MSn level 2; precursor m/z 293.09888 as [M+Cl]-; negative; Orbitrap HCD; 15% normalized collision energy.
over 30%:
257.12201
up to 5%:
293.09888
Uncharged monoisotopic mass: 258.1292. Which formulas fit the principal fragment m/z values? 257.12201 C11H15F2N4O-. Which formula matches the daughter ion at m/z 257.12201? C11H15F2N4O-. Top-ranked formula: C11H16F2N4O. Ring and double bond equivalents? 5. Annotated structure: C1CC(F)(F)CCC1C(=O)N(C)Cc1ncn[nH]1.
